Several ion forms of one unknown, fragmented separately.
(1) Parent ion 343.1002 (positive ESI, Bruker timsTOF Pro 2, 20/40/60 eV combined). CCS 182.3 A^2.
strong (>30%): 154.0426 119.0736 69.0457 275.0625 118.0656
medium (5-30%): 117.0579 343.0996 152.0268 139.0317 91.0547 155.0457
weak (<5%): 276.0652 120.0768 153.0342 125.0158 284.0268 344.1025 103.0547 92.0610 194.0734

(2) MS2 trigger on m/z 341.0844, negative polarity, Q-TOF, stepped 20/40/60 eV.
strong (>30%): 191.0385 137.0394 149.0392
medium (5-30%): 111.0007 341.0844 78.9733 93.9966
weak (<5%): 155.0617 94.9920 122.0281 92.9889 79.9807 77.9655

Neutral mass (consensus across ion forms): 342.0929 from 343.1002 as [M+H]+, 342.0917 from 341.0844 as [M-H]-
FORMULA: C14H19ClN4O2S
FRAGMENTS: from the [M-H]- precursor, 191.0385 C10H8ClN2-; 149.0392 C4H9N2O2S-; 111.0007 C6H4Cl-; 93.9966 CH4NO2S-; 78.9733 HNO2S-
SMILES: CCCNS(=O)(=O)NCC(c1ccc(Cl)cc1)n1ccnc1
